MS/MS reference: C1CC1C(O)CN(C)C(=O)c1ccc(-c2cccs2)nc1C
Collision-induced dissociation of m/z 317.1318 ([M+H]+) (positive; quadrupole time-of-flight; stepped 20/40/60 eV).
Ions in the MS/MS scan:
103.055 26
121.011 27
130.065 63
133.011 30
140.050 40
141.057 40
147.027 352
173.030 135
174.038 620
202.033 620
317.132 999
CCS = 178.5
